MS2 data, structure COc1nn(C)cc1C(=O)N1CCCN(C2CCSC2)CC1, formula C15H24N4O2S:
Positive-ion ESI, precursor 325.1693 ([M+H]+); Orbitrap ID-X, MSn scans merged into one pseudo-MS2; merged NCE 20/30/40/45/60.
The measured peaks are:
{"ms2": [[325.1680, 39.9], [201.1022, 9.7], [196.1079, 11.1], [147.0552, 10.8], [139.0500, 100.0], [82.0286, 19.3], [71.0602, 17.5], [44.0495, 9.9]]}
